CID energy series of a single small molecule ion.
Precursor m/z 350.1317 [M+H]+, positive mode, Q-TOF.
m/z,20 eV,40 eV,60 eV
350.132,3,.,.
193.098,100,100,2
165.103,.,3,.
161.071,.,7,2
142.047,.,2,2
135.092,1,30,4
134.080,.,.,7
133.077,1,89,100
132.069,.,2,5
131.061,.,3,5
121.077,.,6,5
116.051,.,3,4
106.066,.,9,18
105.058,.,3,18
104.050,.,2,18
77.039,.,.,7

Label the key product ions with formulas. 135.092 C8H11N2+; 106.066 C7H8N+. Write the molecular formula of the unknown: C17H17F2N3O3. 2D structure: COCC(=O)Nc1cccc(NCC(=O)Nc2ccc(F)c(F)c2)c1.
